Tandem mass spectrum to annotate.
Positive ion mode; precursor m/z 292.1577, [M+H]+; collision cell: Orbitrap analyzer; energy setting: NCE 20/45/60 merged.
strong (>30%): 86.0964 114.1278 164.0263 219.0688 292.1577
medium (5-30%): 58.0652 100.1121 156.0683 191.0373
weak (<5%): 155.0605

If [M+H]+ is correct, the neutral compound is 292.1577 - 1.0073 = 291.1504 Da.
With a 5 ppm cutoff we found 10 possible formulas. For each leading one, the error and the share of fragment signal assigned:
C13H25NO4S 0.0 ppm, 84%
C16H22ClN3 +0.7 ppm, 99%
C11H19F2N5O2 -0.9 ppm, 99%
C14H18FN5O +3.0 ppm, 67%
C14H21N5S -4.6 ppm, 67%
Candidate C16H22ClN3 preferred (+0.7 ppm, RDBE 7); candidates such as C11H19F2N5O2 achieve the same coverage only with more heteroatom kinds.
Fragments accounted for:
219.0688 C12H12ClN2+, loss of diethylamine (C4H11N)
191.0373 C10H8ClN2+, loss of C6H15N
164.0263 C9H7ClN+, loss of C7H16N2
114.1278 C7H16N+, loss of C9H7ClN2
86.0964 C5H12N+, loss of C11H11ClN2
Fragment-to-structure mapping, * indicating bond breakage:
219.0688 *CCCNc1ccnc2cc(Cl)ccc12
191.0373 *CNc1ccnc2cc(Cl)ccc12
164.0263 *c1ccnc2cc(Cl)ccc12
114.1278 *CCCN(CC)CC
Spectrum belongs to AQ-13 free base (C16H22ClN3); structure given as CCN(CC)CCCNc1ccnc2cc(Cl)ccc12.
